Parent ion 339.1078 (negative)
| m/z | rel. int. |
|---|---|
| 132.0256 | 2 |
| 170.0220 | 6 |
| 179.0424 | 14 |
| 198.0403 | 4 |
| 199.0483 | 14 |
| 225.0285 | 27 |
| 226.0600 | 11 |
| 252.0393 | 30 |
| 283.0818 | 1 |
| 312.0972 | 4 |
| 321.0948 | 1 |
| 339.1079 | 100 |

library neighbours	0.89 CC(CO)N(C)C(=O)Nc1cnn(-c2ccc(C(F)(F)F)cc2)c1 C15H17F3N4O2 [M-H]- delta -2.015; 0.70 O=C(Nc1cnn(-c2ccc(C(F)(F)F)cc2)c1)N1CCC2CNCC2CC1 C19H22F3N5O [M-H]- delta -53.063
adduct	[M-H]-
neutral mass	340.1147
formula	C15H15F3N4O2
fragments	312.0972 C14H13F3N3O2-; 252.0393 C11H5F3N3O-; 226.0600 C10H7F3N3-
smiles	OC1CCN(C(=O)Nc2cnn(-c3ccc(C(F)(F)F)cc3)c2)C1
instrument	Bruker timsTOF Pro 2
collision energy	20/40/60 eV combined
ccs	179.8
